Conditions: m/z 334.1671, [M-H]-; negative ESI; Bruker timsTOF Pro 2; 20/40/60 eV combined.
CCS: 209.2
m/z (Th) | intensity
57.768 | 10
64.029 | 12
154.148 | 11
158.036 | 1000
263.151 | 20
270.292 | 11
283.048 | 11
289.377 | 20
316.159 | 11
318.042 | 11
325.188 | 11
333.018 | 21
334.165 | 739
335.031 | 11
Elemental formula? C19H21N5O. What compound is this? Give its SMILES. O=C(Nc1cccc2[nH]cnc12)c1ccc(N2CCCCCC2)nc1.
